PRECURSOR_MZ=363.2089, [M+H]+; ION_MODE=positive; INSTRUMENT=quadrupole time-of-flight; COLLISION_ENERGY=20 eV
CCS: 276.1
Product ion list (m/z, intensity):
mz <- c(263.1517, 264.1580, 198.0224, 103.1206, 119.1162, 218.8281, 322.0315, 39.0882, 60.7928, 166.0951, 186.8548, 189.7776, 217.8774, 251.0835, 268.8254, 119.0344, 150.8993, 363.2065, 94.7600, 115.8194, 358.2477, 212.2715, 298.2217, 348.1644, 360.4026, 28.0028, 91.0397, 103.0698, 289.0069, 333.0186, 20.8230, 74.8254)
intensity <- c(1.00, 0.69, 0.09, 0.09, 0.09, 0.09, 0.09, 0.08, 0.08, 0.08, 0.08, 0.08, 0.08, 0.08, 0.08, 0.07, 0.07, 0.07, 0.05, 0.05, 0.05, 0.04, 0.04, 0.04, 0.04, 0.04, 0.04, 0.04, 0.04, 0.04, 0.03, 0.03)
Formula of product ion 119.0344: C7H5NO+. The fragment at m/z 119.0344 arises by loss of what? C13H23FNO2. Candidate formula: C20H27FN2O3. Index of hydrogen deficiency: 8. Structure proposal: CC(C)(C)OC(=O)N1CCCCC1C(=O)NC1CC1c1ccc(F)cc1.
